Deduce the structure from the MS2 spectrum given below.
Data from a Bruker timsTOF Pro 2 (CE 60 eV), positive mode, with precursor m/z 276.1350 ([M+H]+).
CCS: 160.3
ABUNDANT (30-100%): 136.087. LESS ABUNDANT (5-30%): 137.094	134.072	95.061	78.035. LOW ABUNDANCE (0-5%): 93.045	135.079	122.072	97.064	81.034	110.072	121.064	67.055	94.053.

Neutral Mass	275.1270
Fragments	136.087 C7H10N3+; 134.072 C7H8N3+
Formula	C14H17N3O3
Rdbe	8
Groups	ester; methoxy; furan
Name	methyl 3-[2-(furan-2-yl)ethyl]-5H,6H,7H,8H-[1,2,4]triazolo[4,3-a]pyridine-6-carboxylate
Smiles	C1Cc2nnc(CCc3ccco3)n2CC1C(=O)OC
